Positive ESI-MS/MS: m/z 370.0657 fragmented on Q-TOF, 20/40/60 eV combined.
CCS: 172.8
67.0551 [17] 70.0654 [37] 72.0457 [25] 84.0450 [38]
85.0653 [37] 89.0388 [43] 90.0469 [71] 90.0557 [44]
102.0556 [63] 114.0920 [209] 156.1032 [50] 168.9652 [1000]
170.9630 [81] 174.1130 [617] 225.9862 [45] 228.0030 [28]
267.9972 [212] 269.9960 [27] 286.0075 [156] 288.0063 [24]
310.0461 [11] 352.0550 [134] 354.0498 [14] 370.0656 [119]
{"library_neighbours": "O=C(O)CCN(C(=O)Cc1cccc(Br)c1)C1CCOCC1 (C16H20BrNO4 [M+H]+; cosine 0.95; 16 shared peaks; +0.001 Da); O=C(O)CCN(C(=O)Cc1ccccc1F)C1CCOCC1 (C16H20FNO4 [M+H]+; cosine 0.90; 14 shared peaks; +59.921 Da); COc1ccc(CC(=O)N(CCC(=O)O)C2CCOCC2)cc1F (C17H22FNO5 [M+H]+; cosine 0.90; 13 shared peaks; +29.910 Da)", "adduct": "[M+H]+", "neutral_mass": "369.0576", "formula": "C16H20BrNO4", "name": "3-[2-(2-bromophenyl)-N-(oxan-4-yl)acetamido]propanoic acid", "smiles": "C(CN(C(=O)Cc1ccccc1Br)C1CCOCC1)C(=O)O"}
